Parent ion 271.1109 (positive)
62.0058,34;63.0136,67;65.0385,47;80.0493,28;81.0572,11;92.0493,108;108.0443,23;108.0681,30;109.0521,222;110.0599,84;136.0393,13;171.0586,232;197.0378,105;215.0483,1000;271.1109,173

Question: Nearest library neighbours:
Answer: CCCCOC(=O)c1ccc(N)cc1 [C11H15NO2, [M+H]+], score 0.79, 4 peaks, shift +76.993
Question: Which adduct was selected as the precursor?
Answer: [M+H]+
Question: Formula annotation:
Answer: C12H18N2O3S
Question: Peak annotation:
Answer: 215.0483 C8H11N2O3S+, 197.0378 C8H9N2O2S+, 171.0586 C7H11N2OS+, 110.0599 C6H8NO+, 109.0521 C6H7NO+, 92.0493 C6H6N+, 62.0058 CH4NS+
Question: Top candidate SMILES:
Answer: c1ccc(NC(=O)OC(C)(C)C)cc1S(C)(=N)=O
Question: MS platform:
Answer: Orbitrap ID-X
Question: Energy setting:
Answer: stepped or merged NCE 15/20/60
